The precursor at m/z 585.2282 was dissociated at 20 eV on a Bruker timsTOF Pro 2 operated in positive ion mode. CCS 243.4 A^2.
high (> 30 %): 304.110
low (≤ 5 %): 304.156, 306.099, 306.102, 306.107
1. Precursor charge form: [2M+Na]+
2. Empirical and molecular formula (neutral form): C13H19N3O2S
